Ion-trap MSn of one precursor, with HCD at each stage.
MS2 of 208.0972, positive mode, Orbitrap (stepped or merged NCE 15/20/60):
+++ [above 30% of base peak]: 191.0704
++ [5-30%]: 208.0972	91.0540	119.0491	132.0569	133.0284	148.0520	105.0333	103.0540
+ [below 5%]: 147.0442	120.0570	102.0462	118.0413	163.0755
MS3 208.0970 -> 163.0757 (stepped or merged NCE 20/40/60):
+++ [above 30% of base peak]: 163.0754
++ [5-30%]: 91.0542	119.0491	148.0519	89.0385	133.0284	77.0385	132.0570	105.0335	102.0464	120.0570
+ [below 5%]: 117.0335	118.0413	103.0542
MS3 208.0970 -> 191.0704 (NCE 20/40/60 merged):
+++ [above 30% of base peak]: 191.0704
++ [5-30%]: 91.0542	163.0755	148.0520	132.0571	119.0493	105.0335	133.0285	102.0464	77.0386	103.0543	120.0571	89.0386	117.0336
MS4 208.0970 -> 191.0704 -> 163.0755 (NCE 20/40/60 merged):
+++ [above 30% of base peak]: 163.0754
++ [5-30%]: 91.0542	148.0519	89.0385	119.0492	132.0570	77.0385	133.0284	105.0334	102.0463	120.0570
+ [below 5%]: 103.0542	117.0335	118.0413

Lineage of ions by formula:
C11H14NO3+ -(CH3NO)-> C10H11O2+
C11H14NO3+ -(H3N)-> C11H11O3+ -(CO)-> C10H11O2+
Adduct	[M+H]+
Formula	C11H13NO3
Smiles	COc1ccc(C=CC(N)=O)cc1OC
Name	3,4-Dimethoxycinnamamide
